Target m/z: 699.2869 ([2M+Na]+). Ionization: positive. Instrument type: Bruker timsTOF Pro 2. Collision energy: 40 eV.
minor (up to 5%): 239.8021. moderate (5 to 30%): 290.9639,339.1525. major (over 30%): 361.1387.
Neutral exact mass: 338.1491. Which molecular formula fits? C17H18N6O2.
